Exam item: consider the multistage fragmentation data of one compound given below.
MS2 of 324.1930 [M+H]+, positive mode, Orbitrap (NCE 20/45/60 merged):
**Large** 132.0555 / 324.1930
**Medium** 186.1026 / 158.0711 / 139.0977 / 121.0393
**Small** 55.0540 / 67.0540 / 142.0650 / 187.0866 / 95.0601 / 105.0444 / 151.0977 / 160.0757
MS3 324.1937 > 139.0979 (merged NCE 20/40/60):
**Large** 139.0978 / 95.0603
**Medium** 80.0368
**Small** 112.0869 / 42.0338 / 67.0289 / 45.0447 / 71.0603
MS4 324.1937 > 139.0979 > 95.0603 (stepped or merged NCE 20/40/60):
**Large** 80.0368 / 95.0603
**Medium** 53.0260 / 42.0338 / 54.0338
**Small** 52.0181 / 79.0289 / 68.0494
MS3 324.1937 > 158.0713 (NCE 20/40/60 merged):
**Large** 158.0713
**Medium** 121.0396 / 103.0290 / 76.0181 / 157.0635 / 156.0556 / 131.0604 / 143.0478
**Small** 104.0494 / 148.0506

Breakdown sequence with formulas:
C17H22N7+ -(C11H11N3)-> C6H11N4+ -(CH4N2)-> C5H7N2+
C17H22N7+ -(C8H14N4)-> C9H8N3+
Formula	C17H21N7
Smiles	n1cnc(N(C)C)cc1NC1CCN(c2cc(C#N)ccn2)CC1
